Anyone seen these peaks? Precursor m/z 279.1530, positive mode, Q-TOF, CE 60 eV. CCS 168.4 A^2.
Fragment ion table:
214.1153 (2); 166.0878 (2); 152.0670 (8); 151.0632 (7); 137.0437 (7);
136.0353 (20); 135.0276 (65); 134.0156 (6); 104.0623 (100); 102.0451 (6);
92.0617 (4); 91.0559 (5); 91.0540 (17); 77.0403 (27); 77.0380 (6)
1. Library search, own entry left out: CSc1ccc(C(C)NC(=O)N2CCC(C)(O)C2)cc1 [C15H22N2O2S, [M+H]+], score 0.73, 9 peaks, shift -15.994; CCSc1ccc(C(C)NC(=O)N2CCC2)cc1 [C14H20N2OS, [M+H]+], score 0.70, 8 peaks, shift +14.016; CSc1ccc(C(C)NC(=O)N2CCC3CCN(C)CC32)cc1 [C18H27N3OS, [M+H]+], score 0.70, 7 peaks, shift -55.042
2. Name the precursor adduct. [M+H]+
3. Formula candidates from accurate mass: C15H22N2OS (+1.6 ppm), C10H17F3N6 (-3.4 ppm), C20H19F (-4.9 ppm), C11H22N2O6 (-7.4 ppm), C17H20F2O (-9.0 ppm); 18 CHNOPSFCl formulas within 10 ppm
4. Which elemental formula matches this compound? C15H22N2OS
5. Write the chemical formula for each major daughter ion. 152.0670 C9H12S+, 136.0353 C8H8S+, 135.0276 C8H7S+, 104.0623 C8H8+, 91.0540 C7H7+
6. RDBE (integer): 6
7. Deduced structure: CSc1ccc(C(C)NC(=O)NC2CCCC2)cc1
8. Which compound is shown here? 3-cyclopentyl-1-{1-[4-(methylsulfanyl)phenyl]ethyl}urea
